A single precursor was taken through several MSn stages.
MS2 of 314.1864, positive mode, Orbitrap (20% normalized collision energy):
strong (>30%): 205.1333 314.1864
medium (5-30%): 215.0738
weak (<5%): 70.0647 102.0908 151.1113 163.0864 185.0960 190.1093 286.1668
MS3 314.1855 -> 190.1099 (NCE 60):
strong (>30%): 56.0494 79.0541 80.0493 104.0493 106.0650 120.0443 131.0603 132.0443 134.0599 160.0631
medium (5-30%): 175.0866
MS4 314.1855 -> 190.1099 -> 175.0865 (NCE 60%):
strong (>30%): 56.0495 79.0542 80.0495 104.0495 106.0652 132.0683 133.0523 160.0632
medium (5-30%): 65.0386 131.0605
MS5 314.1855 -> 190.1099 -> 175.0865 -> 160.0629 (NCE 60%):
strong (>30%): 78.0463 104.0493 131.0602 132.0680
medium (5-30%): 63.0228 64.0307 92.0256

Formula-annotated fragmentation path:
C18H24N3O2+ -(C7H10NO)-> C11H14N2O+ -(CH3)-> C10H11N2O+ -(CH3)-> C9H8N2O+
ADDUCT	[M+H]+
FORMULA	C18H23N3O2
SMILES	C1CN(Cc2cc(C3CC3)on2)CCN1c1ccccc1OC
